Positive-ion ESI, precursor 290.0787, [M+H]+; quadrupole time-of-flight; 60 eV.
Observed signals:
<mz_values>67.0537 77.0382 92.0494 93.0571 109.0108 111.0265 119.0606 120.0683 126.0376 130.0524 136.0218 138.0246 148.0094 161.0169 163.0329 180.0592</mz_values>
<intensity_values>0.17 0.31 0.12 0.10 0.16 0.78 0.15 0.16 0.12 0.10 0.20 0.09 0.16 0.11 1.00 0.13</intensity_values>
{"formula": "C14H15N3S2", "smiles": "c1(C)c(C)sc2ncnc(NC(C)c3cccs3)c12"}
